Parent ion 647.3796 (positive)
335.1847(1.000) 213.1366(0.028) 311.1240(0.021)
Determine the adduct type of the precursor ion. [2M+Na]+
Calculate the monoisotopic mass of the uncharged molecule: 312.1950
What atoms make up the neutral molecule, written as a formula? C18H24N4O
Top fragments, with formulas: 335.1847 C18H24N4NaO+
Resolved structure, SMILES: CN(C(=O)Cc1ccn(C)n1)C1CCCN(c2ccccc2)C1
Which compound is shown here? N-methyl-2-(1-methyl-1H-pyrazol-3-yl)-N-(1-phenylpiperidin-3-yl)acetamide
Instrument: Bruker timsTOF Pro 2
CE: 40 eV
Collision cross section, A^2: 241.7
